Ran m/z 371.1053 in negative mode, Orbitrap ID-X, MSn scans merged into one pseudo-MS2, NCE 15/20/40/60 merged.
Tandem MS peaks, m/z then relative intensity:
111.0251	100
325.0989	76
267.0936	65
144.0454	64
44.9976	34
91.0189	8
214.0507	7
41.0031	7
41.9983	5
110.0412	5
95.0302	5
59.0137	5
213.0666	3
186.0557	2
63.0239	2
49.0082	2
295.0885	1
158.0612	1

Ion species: [M+HCOO]-. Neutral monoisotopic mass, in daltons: 326.1067. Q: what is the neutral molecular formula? C18H15FN2O3. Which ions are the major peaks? 325.0989 C18H14FN2O3-; 214.0507 C12H8NO3-; 144.0454 C9H6NO-; 111.0251 C6H4FO-; 91.0189 C6H3O-. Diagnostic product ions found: 41.9983 = cyanate. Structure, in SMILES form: O=C(COc1ccc(F)cc1)NCc1ccnc(-c2ccco2)c1.
